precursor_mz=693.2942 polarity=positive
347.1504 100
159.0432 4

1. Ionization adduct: [2M+H]+
2. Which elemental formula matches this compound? C20H18N4O2
3. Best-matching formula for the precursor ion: C40H37N8O4+
4. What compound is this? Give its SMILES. N#Cc1ccnc(N2CCN(C(=O)C3=Cc4ccccc4OC3)CC2)c1
5. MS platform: Bruker timsTOF Pro 2
6. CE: 20 eV
7. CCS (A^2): 269.5
